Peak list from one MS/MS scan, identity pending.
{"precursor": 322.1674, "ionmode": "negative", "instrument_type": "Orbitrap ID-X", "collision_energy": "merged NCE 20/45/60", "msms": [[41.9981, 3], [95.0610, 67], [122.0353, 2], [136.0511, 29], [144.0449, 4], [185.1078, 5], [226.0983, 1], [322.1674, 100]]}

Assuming [M-H]-, what neutral mass results? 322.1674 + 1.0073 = 323.1747 Da.
Searched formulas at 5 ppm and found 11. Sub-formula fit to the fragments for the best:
C18H21N5O +0.2 ppm, 100%
C15H22FN5O2 -3.3 ppm, 99%
C16H26N3O2P -4.9 ppm, 99%
Fragment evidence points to C18H21N5O; deviation +0.2 ppm, 11 rings plus double bonds.
MS2 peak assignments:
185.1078 C12H13N2-, loss of C6H7N3O
136.0511 C6H6N3O-, loss of C12H14N2
95.0610 C5H7N2-, loss of C13H13N3O
41.9981 CNO-, loss of C17H20N4; cyanate
Compound: Cc1cc(C)n(Cc2cccc(C(=O)Nc3c(C)n[nH]c3C)c2)n1; Formula: C18H21N5O
